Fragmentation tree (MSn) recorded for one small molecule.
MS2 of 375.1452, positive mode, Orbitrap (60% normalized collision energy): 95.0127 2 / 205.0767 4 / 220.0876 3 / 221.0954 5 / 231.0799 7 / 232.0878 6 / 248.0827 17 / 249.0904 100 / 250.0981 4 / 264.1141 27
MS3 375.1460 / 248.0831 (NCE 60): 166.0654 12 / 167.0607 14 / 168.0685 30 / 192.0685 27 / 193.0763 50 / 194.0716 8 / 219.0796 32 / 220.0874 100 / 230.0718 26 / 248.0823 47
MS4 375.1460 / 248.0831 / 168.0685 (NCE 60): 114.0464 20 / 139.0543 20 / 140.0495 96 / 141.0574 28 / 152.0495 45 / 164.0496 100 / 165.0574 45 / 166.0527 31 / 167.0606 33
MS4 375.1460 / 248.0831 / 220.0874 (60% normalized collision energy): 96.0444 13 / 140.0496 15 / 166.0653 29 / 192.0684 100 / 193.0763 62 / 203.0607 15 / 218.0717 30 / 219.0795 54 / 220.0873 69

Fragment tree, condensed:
C21H19N4O3+, minus C6H9NO2 gives C15H10N3O+, minus C4H2NO gives C11H8N2+
C21H19N4O3+, minus C6H9NO2 gives C15H10N3O+, minus CO gives C14H10N3+
By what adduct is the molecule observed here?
[M+H]+
Assigned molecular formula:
C21H18N4O3
SMILES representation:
COc1ccc2c(n1)c(CCNC(=O)c1ccco1)c1n2Cc2cccnc2-1
Putative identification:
nmdpef
